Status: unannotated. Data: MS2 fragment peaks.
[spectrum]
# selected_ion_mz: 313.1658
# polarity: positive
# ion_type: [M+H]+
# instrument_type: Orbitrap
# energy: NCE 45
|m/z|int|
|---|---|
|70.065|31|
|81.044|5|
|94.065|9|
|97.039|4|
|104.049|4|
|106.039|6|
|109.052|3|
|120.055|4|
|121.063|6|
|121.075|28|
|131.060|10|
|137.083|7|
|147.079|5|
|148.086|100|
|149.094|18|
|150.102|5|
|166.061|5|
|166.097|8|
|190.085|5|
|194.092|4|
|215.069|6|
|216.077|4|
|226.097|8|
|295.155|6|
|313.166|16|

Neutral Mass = 312.1586
Precursor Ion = C17H21N4O2+
Fragments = 149.094 C8H11N3+; 148.086 C8H10N3+; 70.065 C4H8N+
Formula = C17H20N4O2
Smiles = c1(C(=O)Nc2ccc(OCC)cc2)cncc(N2CCCC2)n1
